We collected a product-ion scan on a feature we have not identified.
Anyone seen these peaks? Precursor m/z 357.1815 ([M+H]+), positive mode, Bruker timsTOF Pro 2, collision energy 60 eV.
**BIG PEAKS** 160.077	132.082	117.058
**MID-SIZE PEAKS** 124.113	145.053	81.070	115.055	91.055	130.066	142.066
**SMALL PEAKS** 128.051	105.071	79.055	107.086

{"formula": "C20H24N2O4", "groups": "carboxylic acid; amide; lactam; benzene ring; pyrrolidine", "smiles": "CN1C(=O)CC(C(=O)N2C(C(=O)O)CC3CCCCC32)c2ccccc21"}
